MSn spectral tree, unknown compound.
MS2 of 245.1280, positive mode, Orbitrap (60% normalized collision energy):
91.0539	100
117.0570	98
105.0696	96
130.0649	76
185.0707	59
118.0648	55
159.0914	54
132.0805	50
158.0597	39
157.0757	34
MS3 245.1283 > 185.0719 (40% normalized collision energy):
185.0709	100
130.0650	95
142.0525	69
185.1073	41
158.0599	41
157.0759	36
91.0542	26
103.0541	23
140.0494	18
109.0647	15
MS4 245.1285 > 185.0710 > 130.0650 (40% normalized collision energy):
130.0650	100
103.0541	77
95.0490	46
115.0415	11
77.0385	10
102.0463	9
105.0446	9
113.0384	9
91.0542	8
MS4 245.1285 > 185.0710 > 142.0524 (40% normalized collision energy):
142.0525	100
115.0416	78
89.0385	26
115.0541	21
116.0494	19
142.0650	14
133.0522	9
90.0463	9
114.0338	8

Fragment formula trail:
C14H17N2O2+ -(C3H8O)-> C11H9N2O+ -(C2HNO)-> C9H8N+
C14H17N2O2+ -(C3H8O)-> C11H9N2O+ -(C2H3O)-> C9H6N2+
Adduct: [M+H]+
Formula: C14H16N2O2
Smiles: c1cc(-n2ncc(C(=O)O)c2C(C)C)ccc1C
